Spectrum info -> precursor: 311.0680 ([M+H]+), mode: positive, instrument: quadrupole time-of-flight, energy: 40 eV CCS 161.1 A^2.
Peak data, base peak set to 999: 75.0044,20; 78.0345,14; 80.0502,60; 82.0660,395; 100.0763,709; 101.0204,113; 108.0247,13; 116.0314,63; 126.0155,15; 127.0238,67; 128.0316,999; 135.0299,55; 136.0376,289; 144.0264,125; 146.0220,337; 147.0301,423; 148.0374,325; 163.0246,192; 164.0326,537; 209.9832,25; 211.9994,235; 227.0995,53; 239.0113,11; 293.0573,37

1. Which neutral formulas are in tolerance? C14H15FN2OS2 (-0.8 ppm), C8H15ClN6O3S (-2.5 ppm), C11H13F3N2O3S (+2.7 ppm), C14H12F2N2O2S (+6.3 ppm), C12H14F3O4P (+8.2 ppm); 76 CHNOPSFCl formulas within 10 ppm
2. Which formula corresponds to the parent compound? C11H13F3N2O3S
3. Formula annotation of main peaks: 293.0573 C11H12F3N2O2S+, 211.9994 C6H5F3NO2S+, 148.0374 C6H5F3N+, 146.0220 C6H3F3N+, 100.0763 C5H10NO+, 82.0660 C5H8N+
4. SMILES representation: O=S(=O)(c1ccc(C(F)(F)F)nc1)N1CCCC(O)C1
